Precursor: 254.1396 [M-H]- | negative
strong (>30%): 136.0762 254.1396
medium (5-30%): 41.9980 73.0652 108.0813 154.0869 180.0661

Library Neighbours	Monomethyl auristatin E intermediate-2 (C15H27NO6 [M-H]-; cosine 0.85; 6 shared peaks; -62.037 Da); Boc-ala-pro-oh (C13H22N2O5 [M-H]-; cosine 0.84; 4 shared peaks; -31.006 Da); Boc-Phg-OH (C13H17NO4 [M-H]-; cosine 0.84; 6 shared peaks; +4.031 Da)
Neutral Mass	255.1471
Formula	C13H21NO4
Diagnostic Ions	41.9980 = cyanate
Smiles	O=C(OC(C)(C)C)N1CCCC1(CC=C)C(=O)O
Instrument	Orbitrap ID-X
Collision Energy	20% (normalized)
